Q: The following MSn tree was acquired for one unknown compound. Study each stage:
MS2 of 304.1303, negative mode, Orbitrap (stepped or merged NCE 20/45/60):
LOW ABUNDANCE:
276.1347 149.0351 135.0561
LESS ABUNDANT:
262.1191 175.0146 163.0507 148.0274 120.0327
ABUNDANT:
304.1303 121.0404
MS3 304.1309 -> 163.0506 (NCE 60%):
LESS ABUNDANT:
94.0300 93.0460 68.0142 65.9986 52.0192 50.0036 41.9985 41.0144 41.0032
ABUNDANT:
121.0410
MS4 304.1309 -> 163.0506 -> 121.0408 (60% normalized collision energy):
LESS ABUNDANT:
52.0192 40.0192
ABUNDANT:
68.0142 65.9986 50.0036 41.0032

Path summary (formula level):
C15H18N3O4- -(C7H11NO2)-> C8H7N2O2- -(C2H2O)-> C6H5N2O-
{"adduct": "[M-H]-", "formula": "C15H19N3O4", "smiles": "NC(C(=O)Nc1ccc2c(c1)OCC(=O)N2)C1CCOCC1"}
